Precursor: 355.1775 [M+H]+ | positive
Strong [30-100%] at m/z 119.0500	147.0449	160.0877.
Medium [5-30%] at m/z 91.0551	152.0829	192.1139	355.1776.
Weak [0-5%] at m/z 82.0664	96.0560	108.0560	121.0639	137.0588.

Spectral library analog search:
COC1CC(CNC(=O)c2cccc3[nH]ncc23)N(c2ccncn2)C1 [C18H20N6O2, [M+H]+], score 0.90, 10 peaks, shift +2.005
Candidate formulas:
C14H25F3N4OS (+0.3 ppm), C18H27ClN2O3 (-2.2 ppm), C19H22N4O3 (+2.9 ppm), C18H26O7 (+6.7 ppm), C17H21F3N4O (+9.8 ppm); 52 CHNOPSFCl formulas within 10 ppm
What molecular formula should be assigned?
C19H22N4O3
For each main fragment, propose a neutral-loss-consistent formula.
192.1139 C10H14N3O+, 160.0877 C9H10N3+, 152.0829 C7H10N3O+, 147.0449 C9H7O2+, 119.0500 C8H7O+, 96.0560 C4H6N3+, 91.0551 C7H7+
functional_groups:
amide, methoxy, benzene ring, pyrrolidine, pyrimidine
Annotated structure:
COC1CC(CNC(=O)c2ccc3c(c2)COC3)N(c2ccncn2)C1
What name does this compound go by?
N-{[(2R,4R)-4-methoxy-1-(pyrimidin-4-yl)pyrrolidin-2-yl]methyl}-1,3-dihydro-2-benzofuran-5-carboxamide
Which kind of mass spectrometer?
Bruker timsTOF Pro 2
Energy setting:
40 eV
CCS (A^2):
192.7
